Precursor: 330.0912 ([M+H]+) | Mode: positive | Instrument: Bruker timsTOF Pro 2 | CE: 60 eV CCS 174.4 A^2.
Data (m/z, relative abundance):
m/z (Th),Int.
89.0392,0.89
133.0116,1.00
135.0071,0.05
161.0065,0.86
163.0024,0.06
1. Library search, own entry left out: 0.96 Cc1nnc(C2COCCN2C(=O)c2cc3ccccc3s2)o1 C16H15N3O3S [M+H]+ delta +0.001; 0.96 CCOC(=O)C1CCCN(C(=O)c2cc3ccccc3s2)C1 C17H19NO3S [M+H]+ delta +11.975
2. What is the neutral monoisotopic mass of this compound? 329.0834
3. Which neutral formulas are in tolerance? C12H18ClF2NO5 (-0.7 ppm), C16H15N3O3S (+1.6 ppm), C14H17F2N3S2 (+2.2 ppm), C10H17ClF5NO3 (+6.7 ppm); 69 CHNOPSFCl formulas within 10 ppm
4. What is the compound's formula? C16H15N3O3S
5. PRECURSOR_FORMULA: C16H16N3O3S+
6. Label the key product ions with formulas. 161.0065 C9H5OS+, 133.0116 C8H5S+
7. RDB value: 11
8. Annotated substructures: amide, alcohol, benzene ring, pyrrolidine, thiophene
9. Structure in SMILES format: Cc1noc(C2CC(O)CN2C(=O)c2cc3ccccc3s2)n1
